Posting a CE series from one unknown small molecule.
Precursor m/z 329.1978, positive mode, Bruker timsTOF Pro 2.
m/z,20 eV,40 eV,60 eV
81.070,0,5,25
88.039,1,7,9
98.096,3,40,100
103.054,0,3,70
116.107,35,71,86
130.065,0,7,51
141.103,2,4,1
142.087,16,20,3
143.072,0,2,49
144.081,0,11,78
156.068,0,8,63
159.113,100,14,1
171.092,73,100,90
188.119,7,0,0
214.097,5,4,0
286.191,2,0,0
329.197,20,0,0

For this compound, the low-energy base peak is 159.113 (C7H15N2O2+) and the high-energy base peak is 98.096 (C6H12N+).
- Identify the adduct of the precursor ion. [M+H]+
- Give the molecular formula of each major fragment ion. 171.092 C11H11N2+; 159.113 C7H15N2O2+; 156.068 C10H8N2+; 142.087 C7H12NO2+; 130.065 C9H8N+; 116.107 C6H14NO+; 103.054 C8H7+; 98.096 C6H12N+
- Formula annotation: C18H24N4O2
- What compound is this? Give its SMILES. CC(NC(=O)N1CCCC(CO)C1)c1cccc(-n2cccn2)c1
- State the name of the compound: 3-(hydroxymethyl)-N-{1-[3-(1H-pyrazol-1-yl)phenyl]ethyl}piperidine-1-carboxamide
